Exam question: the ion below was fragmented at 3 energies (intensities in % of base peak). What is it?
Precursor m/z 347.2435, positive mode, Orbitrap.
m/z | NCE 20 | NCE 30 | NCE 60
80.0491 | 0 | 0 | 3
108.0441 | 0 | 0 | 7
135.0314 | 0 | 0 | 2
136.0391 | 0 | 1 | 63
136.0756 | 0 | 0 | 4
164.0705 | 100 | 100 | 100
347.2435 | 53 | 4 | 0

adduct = [M+H]+
fragments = 164.0705 C9H10NO2+; 136.0391 C7H6NO2+
formula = C19H30N4O2
smiles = CCOc1cc(C(=O)N2CCC(N3CCN(C)CC3)CC2)ccc1N
name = (4-amino-3-ethoxyphenyl)(4-(4-methylpiperazin-1-yl)piperidin-1-yl)methanone
